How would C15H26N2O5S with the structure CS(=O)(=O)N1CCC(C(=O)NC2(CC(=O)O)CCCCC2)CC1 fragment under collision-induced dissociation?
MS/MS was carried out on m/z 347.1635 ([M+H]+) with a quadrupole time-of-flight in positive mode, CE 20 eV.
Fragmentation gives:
# large
329.153 [C15H25N2O4S+]
# medium
287.143 [C13H23N2O3S+] 207.080 [C7H15N2O3S+] 123.081 [C8H11O+] 190.054 [C7H12NO3S+] 347.163 [C15H27N2O5S+] 162.059 [C6H12NO2S+] 331.151 189.069 [C7H13N2O2S+] 98.096 [C6H12N+] 158.118 [C8H16NO2+]
# small
141.091 [C8H13O2+] 95.086 [C7H11+] 140.107 [C8H14NO+]
